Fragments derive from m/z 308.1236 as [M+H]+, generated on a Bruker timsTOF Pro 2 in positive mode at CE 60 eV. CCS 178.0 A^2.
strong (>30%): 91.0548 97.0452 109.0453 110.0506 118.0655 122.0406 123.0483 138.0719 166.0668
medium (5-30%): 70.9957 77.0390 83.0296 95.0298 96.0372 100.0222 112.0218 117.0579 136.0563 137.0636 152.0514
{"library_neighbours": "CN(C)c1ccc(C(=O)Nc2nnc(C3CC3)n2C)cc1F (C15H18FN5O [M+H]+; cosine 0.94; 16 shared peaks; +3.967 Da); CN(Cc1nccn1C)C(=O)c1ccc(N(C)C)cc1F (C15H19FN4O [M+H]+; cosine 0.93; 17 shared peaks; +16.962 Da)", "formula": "C15H18FN3OS", "groups": "amide, aniline nitrogen, benzene ring, thiazole, aryl fluoride", "smiles": "Cc1ncc(CN(C)C(=O)c2ccc(N(C)C)c(F)c2)s1"}
